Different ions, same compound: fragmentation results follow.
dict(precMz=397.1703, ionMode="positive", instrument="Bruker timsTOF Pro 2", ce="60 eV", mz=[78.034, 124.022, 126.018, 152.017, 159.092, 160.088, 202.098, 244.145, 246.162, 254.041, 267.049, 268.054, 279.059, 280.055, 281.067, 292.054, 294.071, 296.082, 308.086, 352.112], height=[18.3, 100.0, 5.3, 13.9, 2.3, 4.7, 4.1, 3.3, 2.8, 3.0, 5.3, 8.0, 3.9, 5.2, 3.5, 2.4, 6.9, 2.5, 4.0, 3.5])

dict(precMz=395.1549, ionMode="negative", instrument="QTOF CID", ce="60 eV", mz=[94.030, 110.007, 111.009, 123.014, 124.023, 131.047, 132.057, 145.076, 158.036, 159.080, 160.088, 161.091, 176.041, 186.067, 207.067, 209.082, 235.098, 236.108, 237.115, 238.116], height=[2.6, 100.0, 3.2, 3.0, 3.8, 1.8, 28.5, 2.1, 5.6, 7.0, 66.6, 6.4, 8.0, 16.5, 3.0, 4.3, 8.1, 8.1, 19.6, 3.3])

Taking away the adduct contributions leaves 396.1630 from 397.1703 as [M+H]+, 396.1622 from 395.1549 as [M-H]-.
Q: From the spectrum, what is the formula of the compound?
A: C21H24N4O2S
Q: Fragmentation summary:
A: from the [M-H]- precursor, 186.067 C10H8N3O-; 160.088 C9H10N3-; 124.023 C6H6NS-; 123.014 C6H5NS-; 110.007 C5H4NS-
Q: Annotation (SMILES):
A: N#Cc1c2c(n(CC3CCCO3)c1NC(=O)CSc1ccccn1)CCCC2
Q: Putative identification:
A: N-{3-cyano-1-[(oxolan-2-yl)methyl]-4,5,6,7-tetrahydro-1H-indol-2-yl}-2-(pyridin-2-ylsulfanyl)acetamide
